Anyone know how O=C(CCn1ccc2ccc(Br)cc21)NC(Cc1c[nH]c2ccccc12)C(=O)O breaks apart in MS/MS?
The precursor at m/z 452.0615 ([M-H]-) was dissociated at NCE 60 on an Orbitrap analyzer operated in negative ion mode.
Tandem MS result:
193.9604 (100) "C8H5BrN-"
78.9182 (65) "Br-"
70.0292 (14) "C3H4NO-"
116.0499 (10) "C8H6N-"
84.0448 (6) "C4H6NO-"
128.0347 (4) "C5H6NO3-"
195.0921 (3) "C13H11N2-"
41.9980 (3) "CNO-"
